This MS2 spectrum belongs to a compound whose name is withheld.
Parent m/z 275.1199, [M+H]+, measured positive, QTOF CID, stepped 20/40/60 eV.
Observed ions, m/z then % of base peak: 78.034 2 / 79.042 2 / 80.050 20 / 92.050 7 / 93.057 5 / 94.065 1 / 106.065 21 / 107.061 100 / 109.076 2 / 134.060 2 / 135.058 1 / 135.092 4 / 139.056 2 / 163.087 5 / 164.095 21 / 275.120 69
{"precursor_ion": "C15H16FN2O2+", "formula": "C15H15FN2O2", "smiles": "O(c1cccc(F)c1)C(C)C(=O)NCc1cccnc1"}
